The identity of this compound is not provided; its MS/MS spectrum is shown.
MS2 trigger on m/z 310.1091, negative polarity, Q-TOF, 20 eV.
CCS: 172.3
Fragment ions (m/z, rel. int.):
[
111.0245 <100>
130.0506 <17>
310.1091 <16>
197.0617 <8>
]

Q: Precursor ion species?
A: [M-H]-
Q: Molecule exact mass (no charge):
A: 311.1169
Q: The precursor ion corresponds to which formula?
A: C15H17FNO5-
Q: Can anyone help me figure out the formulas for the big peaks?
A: 130.0506 C5H8NO3-
Q: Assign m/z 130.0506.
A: C5H8NO3-
Q: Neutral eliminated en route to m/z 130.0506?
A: C10H9FO2
Q: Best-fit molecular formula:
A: C15H18FNO5
Q: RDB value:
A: 7
Q: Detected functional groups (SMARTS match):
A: carboxylic acid, amide, benzene ring, morpholine, aryl fluoride
Q: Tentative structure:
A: C(COc1ccc(F)cc1)CC(=O)N1CCOCC1C(=O)O
